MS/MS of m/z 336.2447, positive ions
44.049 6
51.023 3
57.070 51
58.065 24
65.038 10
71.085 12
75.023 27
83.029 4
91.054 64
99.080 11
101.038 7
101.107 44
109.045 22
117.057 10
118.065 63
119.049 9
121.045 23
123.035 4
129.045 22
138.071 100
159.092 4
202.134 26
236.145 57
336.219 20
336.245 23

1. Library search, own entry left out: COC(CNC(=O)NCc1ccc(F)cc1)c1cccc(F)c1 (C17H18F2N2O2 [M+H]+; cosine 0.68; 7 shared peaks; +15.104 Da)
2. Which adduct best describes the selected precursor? [M+H]+
3. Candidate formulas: C19H30FN3O (+0.4 ppm), C16H31F2N3O2 (-3.0 ppm), C22H29N3 (+3.8 ppm), C12H27F2N9 (+5.0 ppm); 6 CHNOPSFCl formulas within 5 ppm
4. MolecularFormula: C19H30FN3O
5. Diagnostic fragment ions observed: 109.045 = fluorobenzyl; 91.054 = benzyl/tropylium; 57.070 = butyl cation
6. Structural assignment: CN1CCN(C(CNC(=O)CC(C)(C)C)c2ccc(F)cc2)CC1
7. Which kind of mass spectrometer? Orbitrap ID-X, MSn scans merged into one pseudo-MS2
8. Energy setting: NCE 20/30/40/45/60 merged
